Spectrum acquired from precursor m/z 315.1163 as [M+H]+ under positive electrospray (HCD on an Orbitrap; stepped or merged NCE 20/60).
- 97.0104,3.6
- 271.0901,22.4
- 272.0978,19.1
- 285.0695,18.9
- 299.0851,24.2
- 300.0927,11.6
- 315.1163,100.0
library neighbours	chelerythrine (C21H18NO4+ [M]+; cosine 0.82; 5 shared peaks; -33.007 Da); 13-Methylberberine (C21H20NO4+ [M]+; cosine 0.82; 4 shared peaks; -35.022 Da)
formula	C17H18N2O2S
smiles	Cc1csc(C(=O)NCC(O)c2cn(C)c3ccccc23)c1
